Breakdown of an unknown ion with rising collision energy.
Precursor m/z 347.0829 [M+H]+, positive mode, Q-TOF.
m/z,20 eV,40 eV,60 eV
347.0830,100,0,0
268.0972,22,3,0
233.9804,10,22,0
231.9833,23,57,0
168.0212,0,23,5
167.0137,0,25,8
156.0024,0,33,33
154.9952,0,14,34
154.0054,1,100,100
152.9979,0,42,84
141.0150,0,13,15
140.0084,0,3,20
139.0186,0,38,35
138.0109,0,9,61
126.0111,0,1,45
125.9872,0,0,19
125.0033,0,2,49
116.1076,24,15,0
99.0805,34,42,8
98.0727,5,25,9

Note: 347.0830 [C14H20ClN2O4S+] is the top peak at low CE, replaced by 154.0054 [C7H5ClNO+] once the energy is high.
1. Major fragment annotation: 231.9833 C8H7ClNO3S+; 154.0054 C7H5ClNO+; 138.0109 C7H5ClN+; 126.0111 C6H5ClN+; 116.1076 C6H14NO+; 99.0805 C6H11O+; 98.0727 C6H10O+
2. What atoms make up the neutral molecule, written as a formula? C14H19ClN2O4S
3. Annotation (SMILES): CC(NC(=O)c1cc(Cl)ccc1NS(C)(=O)=O)C1CCCO1
